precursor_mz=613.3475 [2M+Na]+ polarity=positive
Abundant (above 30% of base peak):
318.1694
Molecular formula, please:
C17H21N5
Formula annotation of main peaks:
318.1694 C17H21N5Na+
MS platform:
Bruker timsTOF Pro 2
Collision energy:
40 eV
Collision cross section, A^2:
235.6
